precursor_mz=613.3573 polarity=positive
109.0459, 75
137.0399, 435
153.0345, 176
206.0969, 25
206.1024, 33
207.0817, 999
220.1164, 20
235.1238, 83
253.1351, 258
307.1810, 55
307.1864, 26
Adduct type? [2M+H]+
Molecular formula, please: C17H23FN2O2
Determine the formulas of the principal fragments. 253.1351 C13H18FN2O2+; 235.1238 C13H16FN2O+; 207.0817 C12H12FO2+; 153.0345 C8H6FO2+; 137.0399 C8H6FO+
Tentative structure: NCC1CCN(C(=O)c2ccc(F)c(COCC3CC3)c2)C1
Instrument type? Bruker timsTOF Pro 2
Which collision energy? 60 eV
CCS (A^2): 239.9
